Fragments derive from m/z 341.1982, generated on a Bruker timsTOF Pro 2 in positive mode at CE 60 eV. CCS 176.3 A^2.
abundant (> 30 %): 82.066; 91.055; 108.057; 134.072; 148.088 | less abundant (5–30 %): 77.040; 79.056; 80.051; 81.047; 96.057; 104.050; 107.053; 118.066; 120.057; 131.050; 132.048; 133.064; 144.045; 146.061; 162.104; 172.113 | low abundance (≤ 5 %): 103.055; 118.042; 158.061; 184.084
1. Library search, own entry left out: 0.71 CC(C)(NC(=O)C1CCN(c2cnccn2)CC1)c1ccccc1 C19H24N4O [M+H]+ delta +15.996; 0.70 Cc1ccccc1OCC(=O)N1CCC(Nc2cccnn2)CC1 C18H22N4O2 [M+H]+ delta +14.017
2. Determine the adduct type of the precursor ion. [M+H]+
3. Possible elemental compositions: C10H26FN8O2P (+2.6 ppm), C19H24N4O2 (+2.9 ppm), C15H32O6S (-3.0 ppm), C14H30FN2O4P (-5.3 ppm), C12H29FN6S2 (+8.8 ppm); 36 CHNOPSFCl formulas within 10 ppm
4. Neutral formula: C19H24N4O2
5. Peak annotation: 148.088 C8H10N3+; 134.072 C7H8N3+; 91.055 C7H7+
6. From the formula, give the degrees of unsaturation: 10
7. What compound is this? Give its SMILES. CCOC(C(=O)N1CCC(Nc2cccnn2)CC1)c1ccccc1
